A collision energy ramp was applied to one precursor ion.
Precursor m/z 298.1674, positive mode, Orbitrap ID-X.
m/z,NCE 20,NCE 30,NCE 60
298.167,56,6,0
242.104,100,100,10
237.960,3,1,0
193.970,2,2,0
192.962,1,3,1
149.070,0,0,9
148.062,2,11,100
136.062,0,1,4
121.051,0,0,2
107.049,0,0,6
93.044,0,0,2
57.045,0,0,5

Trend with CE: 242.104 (C12H12N5O+) dominant early, 148.062 (C6H6N5+) dominant late.
1. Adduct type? [M+H]+
2. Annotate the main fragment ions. 242.104 C12H12N5O+; 148.062 C6H6N5+
3. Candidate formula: C16H19N5O
4. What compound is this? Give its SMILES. CC(C)(C)n1nc(Cc2ccccc2O)c2c(N)ncnc21
5. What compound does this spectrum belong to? 2OH-BNPP1
